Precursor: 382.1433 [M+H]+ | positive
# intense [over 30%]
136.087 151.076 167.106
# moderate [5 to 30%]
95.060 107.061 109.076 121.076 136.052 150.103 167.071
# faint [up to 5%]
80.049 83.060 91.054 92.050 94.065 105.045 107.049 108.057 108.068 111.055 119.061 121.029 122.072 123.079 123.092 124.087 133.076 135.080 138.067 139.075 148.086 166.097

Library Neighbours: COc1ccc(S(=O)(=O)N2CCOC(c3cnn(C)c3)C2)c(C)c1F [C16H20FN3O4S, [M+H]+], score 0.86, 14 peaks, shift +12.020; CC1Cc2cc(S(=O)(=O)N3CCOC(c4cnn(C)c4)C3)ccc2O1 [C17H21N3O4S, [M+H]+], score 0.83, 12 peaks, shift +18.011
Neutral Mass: 381.1358
Formula: C17H23N3O5S
Fragments: 151.076 C9H11O2+; 136.087 C7H10N3+; 136.052 C6H6N3O+; 109.076 C6H9N2+; 95.060 C5H7N2+
Smiles: COc1cc(C)c(S(=O)(=O)N2CCOC(c3cnn(C)c3)C2)cc1OC
Instrument: Bruker timsTOF Pro 2
Collision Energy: 40 eV
Ccs: 191.2
